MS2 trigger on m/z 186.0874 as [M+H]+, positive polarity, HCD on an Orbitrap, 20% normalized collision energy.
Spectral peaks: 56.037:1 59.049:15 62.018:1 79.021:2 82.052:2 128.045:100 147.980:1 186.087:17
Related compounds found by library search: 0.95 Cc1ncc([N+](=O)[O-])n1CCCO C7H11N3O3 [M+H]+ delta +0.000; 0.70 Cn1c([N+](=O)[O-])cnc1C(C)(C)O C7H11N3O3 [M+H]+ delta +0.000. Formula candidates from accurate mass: C7H11N3O3 (+0.4 ppm), C5H13F2N3S (+1.6 ppm). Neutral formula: C7H11N3O3. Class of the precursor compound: Azoles / Imidazoles. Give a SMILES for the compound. [N+](=O)([O-])c1cnc(C)n1CC(C)O. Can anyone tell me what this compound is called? Secnidazole.
